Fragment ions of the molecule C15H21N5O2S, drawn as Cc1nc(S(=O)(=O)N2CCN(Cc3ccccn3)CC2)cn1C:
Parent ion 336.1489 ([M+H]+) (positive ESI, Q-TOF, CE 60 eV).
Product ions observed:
85.077 = 8 = C4H9N2+; 92.051 = 39 = C6H6N+; 93.058 = 100 = C6H7N+; 106.066 = 10 = C7H8N+; 118.066 = 8 = C8H8N+; 121.077 = 8 = C7H9N2+; 133.076 = 7 = C8H9N2+; 135.092 = 7 = C8H11N2+
